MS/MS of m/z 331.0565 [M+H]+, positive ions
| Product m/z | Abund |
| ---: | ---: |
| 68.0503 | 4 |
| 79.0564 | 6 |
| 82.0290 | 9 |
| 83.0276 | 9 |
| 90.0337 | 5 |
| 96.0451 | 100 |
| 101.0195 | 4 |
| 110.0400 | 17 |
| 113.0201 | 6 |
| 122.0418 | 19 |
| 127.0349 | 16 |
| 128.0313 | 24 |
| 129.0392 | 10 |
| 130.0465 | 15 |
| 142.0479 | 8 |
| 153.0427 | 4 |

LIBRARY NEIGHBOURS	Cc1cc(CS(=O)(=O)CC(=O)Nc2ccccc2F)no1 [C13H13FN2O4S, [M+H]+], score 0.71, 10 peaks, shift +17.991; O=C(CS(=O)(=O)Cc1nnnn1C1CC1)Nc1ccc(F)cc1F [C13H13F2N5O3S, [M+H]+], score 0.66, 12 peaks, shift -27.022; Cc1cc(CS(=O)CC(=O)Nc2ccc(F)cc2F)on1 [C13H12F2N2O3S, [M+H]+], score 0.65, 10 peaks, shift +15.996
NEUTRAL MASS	330.0486
FORMULA	C13H12F2N2O4S
GROUPS	amide, sulfone, benzene ring, aryl fluoride
SMILES	Cc1cc(CS(=O)(=O)CC(=O)Nc2ccc(F)cc2F)on1
INSTRUMENT	Bruker timsTOF Pro 2
COLLISION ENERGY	60 eV
CCS	170.8
